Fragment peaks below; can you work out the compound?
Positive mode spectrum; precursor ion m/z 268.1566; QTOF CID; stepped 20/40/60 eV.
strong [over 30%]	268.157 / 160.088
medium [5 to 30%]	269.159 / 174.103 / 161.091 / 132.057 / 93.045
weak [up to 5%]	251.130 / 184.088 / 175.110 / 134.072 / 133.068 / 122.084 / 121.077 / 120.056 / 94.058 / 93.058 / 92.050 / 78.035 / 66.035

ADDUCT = [M+H]+
NEUTRAL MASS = 267.1484
PRECURSOR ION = C15H18N5+
FRAGMENTS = 160.088 C9H10N3+; 132.057 C7H6N3+; 93.045 C5H5N2+
FORMULA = C15H17N5
RDBE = 10
GROUPS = aniline nitrogen; pyridine
SMILES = n12ccccc1nnc2CCCNc1cc(C)ccn1
